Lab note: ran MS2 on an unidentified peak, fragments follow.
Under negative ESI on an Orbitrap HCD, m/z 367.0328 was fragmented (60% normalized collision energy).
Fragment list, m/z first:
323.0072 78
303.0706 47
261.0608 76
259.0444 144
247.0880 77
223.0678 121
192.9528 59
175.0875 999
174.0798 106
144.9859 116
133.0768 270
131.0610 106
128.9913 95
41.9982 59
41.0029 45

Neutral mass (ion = [M-H]-): 367.0328 + 1.0073 = 368.0401 Da.
Taking C16H14ClFN2O3S from the 91 candidates at 5 ppm (+0.8 ppm error, RDBE 10).
Fragment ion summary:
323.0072 C14H9ClFN2O2S-, loss of C2H4O
192.9528 C6H3ClFO2S-, loss of C10H10N2O
175.0875 C10H11N2O-, loss of C6H2ClFO2S
174.0798 C10H10N2O-, loss of C6H3ClFO2S
133.0768 C8H9N2-, loss of C8H4ClFO3S
131.0610 C8H7N2-, loss of C8H6ClFO3S
128.9913 C6H3ClF-, loss of C10H10N2O3S
Substructures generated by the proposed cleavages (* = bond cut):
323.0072 *N1Cc2ccc(NS(=O)(=O)c3cc(F)cc(Cl)c3)cc2C1
192.9528 *S(=O)(=O)c1cc(F)cc(Cl)c1
175.0875 *Nc1ccc2c(c1)CN(C(C)=O)C2
174.0798 *Nc1ccc2c(c1)CN(C(C)=O)C2
Everything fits CC(=O)N1Cc2ccc(NS(=O)(=O)c3cc(F)cc(Cl)c3)cc2C1, a C16H14ClFN2O3S molecule.
